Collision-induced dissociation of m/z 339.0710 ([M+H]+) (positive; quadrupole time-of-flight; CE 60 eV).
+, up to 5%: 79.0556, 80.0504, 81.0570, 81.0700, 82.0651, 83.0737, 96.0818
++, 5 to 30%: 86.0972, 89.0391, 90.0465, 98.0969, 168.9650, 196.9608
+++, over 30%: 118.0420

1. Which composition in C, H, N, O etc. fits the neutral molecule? C15H19BrN2O2
2. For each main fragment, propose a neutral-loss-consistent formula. 118.0420 C8H6O+; 98.0969 C6H12N+; 86.0972 C5H12N+
3. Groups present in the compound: amide; secondary amine; benzene ring; pyrrolidine; aryl bromide
4. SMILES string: CC1(C)NCCC1NC(=O)C1COc2ccc(Br)cc21
